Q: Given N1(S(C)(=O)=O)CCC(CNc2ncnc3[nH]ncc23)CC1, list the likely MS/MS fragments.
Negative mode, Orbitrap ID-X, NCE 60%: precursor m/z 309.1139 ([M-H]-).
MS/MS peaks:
strong (>30%): 134.0468 [C5H4N5-]
medium (5-30%): 63.9619 [O2S-] 65.0140 92.0249 93.9963 [CH4NO2S-] 105.0328 107.0359 133.0390 [C5H3N5-] 146.0467 [C6H4N5-] 186.0779 [C9H8N5-] 231.1358 [C11H15N6-]
weak (<5%): 78.9854 [CH3O2S-] 117.0203 [C5HN4-] 118.0281 [C5H2N4-] 147.0546 [C6H5N5-] 229.1202 [C11H13N6-]
